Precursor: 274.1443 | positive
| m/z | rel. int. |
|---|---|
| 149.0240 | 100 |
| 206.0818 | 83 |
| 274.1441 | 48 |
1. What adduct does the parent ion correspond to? [M+H]+
2. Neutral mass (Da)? 273.1365
3. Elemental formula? C16H19NO3
4. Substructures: carboxylic acid; amide; benzene ring
5. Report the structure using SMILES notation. C=CCN(C(=O)c1cccc(C(=O)O)c1)C1CCCC1
6. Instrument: Bruker timsTOF Pro 2
7. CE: 20 eV
8. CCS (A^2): 164.5
